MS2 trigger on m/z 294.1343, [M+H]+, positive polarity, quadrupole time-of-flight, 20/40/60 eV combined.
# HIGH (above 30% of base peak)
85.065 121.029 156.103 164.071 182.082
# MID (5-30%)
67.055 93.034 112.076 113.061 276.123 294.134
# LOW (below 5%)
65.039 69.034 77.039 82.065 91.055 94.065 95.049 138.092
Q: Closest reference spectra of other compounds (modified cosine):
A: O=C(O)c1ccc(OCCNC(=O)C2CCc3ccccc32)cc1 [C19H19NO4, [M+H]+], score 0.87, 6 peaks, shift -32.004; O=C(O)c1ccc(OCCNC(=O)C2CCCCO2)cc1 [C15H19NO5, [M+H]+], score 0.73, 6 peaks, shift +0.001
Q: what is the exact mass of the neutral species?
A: 293.1263
Q: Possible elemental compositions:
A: C12H20FNO6 (-1.5 ppm), C11H15F4N5 (+2.3 ppm), C15H19NO5 (+2.4 ppm), C13H24FNOS2 (-4.5 ppm), C15H20ClN3O (-8.4 ppm); 23 CHNOPSFCl formulas within 10 ppm
Q: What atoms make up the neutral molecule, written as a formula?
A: C15H19NO5
Q: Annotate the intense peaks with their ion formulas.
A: 276.123 C15H18NO4+; 182.082 C9H12NO3+; 164.071 C9H10NO2+; 156.103 C8H14NO2+; 121.029 C7H5O2+; 113.061 C6H9O2+; 85.065 C5H9O+; 67.055 C5H7+
Q: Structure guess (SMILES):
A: O=C(O)c1ccc(OCCNC(=O)C2CCOCC2)cc1
